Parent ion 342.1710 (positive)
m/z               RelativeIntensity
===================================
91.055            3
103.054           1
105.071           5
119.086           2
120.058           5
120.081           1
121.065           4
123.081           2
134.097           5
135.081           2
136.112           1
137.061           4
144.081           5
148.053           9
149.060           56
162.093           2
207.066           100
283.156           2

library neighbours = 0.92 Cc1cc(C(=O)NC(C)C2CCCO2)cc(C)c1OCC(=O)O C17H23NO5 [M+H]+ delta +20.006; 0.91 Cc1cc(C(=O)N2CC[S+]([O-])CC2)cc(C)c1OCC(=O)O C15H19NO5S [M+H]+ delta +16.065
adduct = [M+H]+
candidate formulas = C10H24FN7O3S (-2.4 ppm), C20H23NO4 (+3.0 ppm), C10H22ClF2N9 (-5.1 ppm); 40 CHNOPSFCl formulas within 10 ppm
formula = C20H23NO4
fragments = 207.066 C11H11O4+, 149.060 C9H9O2+, 148.053 C9H8O2+
smiles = CCc1cccc(C)c1NC(=O)c1cc(C)c(OCC(=O)O)c(C)c1
instrument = Bruker timsTOF Pro 2
collision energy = 40 eV
ccs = 187.7
